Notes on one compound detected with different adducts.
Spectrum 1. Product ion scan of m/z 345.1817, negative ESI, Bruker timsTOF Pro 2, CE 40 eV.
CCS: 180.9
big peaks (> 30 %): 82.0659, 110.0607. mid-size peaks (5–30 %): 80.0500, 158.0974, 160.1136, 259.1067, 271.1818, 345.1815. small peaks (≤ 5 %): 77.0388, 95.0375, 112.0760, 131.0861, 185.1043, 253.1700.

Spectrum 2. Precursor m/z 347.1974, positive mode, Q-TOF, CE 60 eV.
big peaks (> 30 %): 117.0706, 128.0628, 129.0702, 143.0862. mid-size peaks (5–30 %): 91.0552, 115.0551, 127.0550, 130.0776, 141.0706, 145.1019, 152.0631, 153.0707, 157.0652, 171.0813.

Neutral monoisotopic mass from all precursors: 346.1890 from 345.1817 as [M-H]-, 346.1901 from 347.1974 as [M+H]+.
Formula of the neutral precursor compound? C19H26N2O4. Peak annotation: from the [M-H]- precursor, 271.1818 C17H23N2O-, 259.1067 C14H15N2O3-, 158.0974 C11H12N-, 110.0607 C6H8NO-, 82.0659 C5H8N-. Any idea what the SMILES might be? CCC1(CNC(=O)N2CCC(c3ccccc3C(=O)O)CC2)COC1.
